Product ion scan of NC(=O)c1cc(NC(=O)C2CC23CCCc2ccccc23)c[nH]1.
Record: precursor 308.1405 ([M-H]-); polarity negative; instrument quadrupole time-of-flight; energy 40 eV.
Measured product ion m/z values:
81.0454, 29% = C4H5N2-
106.0421, 13% = C5H4N3-
107.0251, 19% = C5H3N2O-
123.0438, 100%
124.0520, 78% = C5H6N3O-
133.0406, 16% = C7H5N2O-
150.0309, 15% = C6H4N3O2-
155.0866, 8% = C12H11-
157.1022, 48% = C12H13-
183.0817, 44% = C13H11O-
265.1344, 16% = C17H17N2O-
308.1405, 13% = C18H18N3O2-
CCS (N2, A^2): 174.1
